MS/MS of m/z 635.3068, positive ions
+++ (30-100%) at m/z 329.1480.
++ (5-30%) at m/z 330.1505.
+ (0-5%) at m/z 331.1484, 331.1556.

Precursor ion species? [2M+Na]+. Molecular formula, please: C16H22N2O4. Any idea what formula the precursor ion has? C32H44N4NaO8+. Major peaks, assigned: 329.1480 C16H22N2NaO4+. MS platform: Bruker timsTOF Pro 2. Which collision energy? 40 eV. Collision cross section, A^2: 245.5.
